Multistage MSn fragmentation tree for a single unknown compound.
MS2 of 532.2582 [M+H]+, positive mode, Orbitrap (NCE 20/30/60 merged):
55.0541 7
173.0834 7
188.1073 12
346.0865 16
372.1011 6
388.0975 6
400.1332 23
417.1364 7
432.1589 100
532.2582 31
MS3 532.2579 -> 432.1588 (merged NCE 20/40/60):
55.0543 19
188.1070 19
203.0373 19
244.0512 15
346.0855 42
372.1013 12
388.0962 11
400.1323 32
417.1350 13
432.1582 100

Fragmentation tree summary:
C29H35ClN7O+ -(C5H12N2)-> C24H23ClN5O+
FORMULA	C29H34ClN7O
SMILES	CN1CCN(C2CCN(c3ccc(Nc4ncc(Cl)c(-c5c[nH]c6ccccc56)n4)c(OC)c3)CC2)CC1
NAME	HG-14-10-04
